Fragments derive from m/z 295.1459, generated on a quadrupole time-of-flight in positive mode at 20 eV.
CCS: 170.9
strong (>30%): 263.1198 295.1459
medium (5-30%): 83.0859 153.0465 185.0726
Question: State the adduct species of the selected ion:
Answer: [M+H]+
Question: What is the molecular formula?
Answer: C15H19FN2O3
Question: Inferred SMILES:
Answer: COC(=O)Nc1cc(NC(=O)C2CCCCC2)ccc1F
